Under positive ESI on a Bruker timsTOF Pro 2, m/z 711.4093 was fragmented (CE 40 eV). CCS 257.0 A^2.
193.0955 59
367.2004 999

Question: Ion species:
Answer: [2M+Na]+
Question: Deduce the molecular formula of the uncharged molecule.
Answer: C20H28N2O3
Question: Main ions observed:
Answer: 193.0955 C8H14N2NaO2+
Question: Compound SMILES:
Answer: COc1ccc(C2(NC(=O)CCNC(=O)C3CC3C)CCCC2)cc1
